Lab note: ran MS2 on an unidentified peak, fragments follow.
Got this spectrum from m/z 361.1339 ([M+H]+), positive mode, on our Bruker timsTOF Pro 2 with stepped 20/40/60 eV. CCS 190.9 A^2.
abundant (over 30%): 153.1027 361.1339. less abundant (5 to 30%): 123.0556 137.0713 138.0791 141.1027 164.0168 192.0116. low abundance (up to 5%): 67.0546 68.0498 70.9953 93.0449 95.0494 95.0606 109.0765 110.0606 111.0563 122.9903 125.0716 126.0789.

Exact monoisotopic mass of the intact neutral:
360.1256
What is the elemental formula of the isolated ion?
C17H21N4O3S+
Label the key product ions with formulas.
192.0116 C9H6NO2S+, 153.1027 C8H13N2O+, 141.1027 C7H13N2O+, 138.0791 C7H10N2O+, 123.0556 C6H7N2O+
Assignment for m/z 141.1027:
C7H13N2O+
Interpret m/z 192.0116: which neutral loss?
C8H15N3O
Anyone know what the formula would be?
C17H20N4O3S
Calculate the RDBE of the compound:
10
Key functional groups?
amide; methoxy; furan; pyrazole; thiazole
Molecular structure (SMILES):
c1(-c2nc(C(=O)NCc3c(CC)nn(C)c3OC)c(C)s2)ccco1
State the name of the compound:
N-[(3-ethyl-5-methoxy-1-methyl-1H-pyrazol-4-yl)methyl]-2-(furan-2-yl)-5-methyl-1,3-thiazole-4-carboxamide
